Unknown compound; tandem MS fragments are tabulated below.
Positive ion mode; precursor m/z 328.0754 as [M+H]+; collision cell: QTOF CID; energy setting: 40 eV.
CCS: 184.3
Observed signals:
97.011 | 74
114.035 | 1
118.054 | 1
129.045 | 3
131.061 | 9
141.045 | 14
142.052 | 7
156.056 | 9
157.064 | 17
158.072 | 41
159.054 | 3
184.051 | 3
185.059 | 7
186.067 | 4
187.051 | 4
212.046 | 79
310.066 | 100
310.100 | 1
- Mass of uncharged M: 327.0678
- Identify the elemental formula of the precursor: C16H14N3O3S+
- Main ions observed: 310.066 C16H12N3O2S+, 212.046 C11H6N3O2+, 158.072 C9H8N3+, 141.045 C9H5N2+, 97.011 C5H5S+
- Formula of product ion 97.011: C5H5S+
- Characteristic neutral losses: H2O (water) to 310.066
- Which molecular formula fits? C16H13N3O3S
- IHD? 12
- Anyone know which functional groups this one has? carboxylic acid; amide; benzene ring; thiophene; pyrazole
- Deduced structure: O=C(Cc1cccs1)Nc1ccc(-n2ccc(C(=O)O)n2)cc1
